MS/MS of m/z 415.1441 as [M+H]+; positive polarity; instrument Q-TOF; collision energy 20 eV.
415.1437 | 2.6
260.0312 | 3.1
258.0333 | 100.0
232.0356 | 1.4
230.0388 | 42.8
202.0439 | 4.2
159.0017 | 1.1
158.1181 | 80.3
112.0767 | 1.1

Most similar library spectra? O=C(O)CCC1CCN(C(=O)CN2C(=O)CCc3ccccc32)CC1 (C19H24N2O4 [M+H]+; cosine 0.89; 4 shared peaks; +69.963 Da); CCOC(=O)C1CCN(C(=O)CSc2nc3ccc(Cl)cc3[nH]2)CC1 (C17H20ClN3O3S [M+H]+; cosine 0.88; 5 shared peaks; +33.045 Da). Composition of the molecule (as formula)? C19H24ClFN2O5. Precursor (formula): C19H25ClFN2O5+. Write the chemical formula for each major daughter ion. 258.0333 C11H10ClFNO3+; 230.0388 C10H10ClFNO2+; 158.1181 C8H16NO2+. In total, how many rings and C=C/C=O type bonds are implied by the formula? 8. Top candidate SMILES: CCOC(=O)C1CCCN(C(=O)CN(C)C(=O)COc2ccc(F)cc2Cl)C1.
